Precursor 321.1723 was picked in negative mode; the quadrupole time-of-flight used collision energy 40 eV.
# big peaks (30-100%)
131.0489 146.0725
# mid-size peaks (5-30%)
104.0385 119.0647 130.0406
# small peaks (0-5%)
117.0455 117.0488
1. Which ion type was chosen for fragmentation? [M-H]-
2. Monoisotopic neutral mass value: 322.1794
3. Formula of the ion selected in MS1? C19H21N4O-
4. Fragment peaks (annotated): 146.0725 C8H8N3-; 130.0406 C7H4N3-; 104.0385 C6H4N2-
5. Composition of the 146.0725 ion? C8H8N3-
6. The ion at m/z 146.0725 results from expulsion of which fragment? C11H13NO
7. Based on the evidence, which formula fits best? C19H22N4O
8. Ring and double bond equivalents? 11
9. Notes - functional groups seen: amide, benzene ring, pyrazole
10. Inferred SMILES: CC(C)c1ccc(CNC(=O)c2c[nH]cc2-c2cnn(C)c2)cc1
